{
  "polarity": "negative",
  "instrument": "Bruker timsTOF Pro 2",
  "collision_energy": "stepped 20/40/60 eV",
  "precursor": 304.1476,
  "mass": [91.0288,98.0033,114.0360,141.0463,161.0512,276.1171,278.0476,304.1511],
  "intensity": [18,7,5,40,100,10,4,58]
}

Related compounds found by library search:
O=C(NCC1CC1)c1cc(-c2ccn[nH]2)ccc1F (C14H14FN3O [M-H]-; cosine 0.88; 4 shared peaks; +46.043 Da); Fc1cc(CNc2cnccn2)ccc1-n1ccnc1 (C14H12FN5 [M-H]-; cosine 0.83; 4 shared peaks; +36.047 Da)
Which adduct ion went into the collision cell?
[M-H]-
Formula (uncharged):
C16H20FN3O2
The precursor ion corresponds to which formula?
C16H19FN3O2-
Losses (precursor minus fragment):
C2H4 (ethylene) to 276.1171
What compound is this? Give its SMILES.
c1cncn1-c1ccc(CNC(=O)C(CC)OCC)cc1F
